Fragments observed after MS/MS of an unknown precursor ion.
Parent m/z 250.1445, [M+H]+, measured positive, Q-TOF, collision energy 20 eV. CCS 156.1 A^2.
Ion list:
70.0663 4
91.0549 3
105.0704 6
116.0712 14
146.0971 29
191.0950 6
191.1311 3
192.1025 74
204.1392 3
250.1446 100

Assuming [M+H]+, subtracting the adduct gives 250.1445 - 1.0073 = 249.1372 Da for the neutral.
Of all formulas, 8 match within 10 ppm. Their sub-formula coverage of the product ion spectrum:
C14H19NO3 +2.9 ppm, 97%
C9H20ClN5O +6.4 ppm, 59%
C8H20N5O2P +7.1 ppm, 89%
C7H16FN7O2 +9.1 ppm, 93%
Taking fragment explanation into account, C14H19NO3 ranks highest (+2.9 ppm; RDBE 6).
What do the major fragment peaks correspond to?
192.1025 C11H14NO2+, loss of C3H6O
191.0950 C11H13NO2+, loss of C3H7O
146.0971 C10H12N+, loss of C4H8O3
116.0712 C5H10NO2+, loss of C9H10O
105.0704 C8H9+, loss of C6H11NO3
70.0663 C4H8N+, loss of C10H12O3
The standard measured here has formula C14H19NO3 and structure CC1COC(c2ccccc2)C(C)N1CC(=O)O.
